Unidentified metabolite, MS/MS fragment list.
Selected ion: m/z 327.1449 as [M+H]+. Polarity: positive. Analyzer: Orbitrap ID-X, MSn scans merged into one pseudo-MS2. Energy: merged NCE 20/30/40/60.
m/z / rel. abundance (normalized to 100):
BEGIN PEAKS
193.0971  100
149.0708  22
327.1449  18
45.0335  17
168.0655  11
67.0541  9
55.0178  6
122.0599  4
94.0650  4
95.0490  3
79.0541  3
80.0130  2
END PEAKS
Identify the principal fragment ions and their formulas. 193.0971 C10H13N2O2+; 149.0708 C8H9N2O+; 55.0178 C3H3O+. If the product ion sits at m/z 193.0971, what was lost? C7H6N2O. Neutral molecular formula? C17H18N4O3. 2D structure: O=C(NCCn1cc(-c2ccoc2)cn1)c1noc2c1CCCC2.
